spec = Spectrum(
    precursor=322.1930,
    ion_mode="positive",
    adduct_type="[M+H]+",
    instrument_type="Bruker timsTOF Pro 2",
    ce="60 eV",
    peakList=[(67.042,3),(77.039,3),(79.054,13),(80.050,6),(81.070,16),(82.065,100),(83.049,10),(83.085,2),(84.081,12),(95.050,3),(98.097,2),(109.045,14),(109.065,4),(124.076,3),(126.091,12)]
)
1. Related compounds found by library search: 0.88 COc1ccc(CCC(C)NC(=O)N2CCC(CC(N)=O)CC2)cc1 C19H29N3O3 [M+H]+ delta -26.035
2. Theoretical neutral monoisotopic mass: 321.1853
3. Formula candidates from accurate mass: C18H28NO2P (-0.1 ppm), C17H24FN3O2 (+1.5 ppm), C12H25ClFN7 (+4.1 ppm), C12H24F5N3O (+5.5 ppm); 17 CHNOPSFCl formulas within 10 ppm
4. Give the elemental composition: C17H24FN3O2
5. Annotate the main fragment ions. 109.045 C7H6F+, 82.065 C5H8N+, 81.070 C6H9+
6. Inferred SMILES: NC(=O)CC1CCN(C(=O)NCCCc2cccc(F)c2)CC1
7. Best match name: 4-(carbamoylmethyl)-N-[3-(3-fluorophenyl)propyl]piperidine-1-carboxamide
